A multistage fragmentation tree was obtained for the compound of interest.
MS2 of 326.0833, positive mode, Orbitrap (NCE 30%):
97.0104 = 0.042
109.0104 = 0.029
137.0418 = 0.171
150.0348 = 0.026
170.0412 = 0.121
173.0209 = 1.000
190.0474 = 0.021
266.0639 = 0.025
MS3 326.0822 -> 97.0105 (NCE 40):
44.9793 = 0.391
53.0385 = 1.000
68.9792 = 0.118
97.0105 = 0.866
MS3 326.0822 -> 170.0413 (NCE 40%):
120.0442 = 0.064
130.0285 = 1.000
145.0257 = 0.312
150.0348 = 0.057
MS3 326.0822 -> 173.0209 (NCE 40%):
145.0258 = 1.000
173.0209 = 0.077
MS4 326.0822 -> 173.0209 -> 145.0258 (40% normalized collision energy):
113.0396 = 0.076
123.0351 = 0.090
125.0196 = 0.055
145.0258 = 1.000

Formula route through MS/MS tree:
C16H15F3NOS+ -(C11H10F3NO)-> C5H5S+
C16H15F3NOS+ -(C8H9FS)-> C8H6F2NO+
C16H15F3NOS+ -(C8H11NS)-> C8H4F3O+ -(CO)-> C7H4F3+
- By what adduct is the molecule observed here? [M+H]+
- Which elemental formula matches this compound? C16H14F3NOS
- What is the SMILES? O=C(NCC1(c2cccs2)CC1)c1ccccc1C(F)(F)F
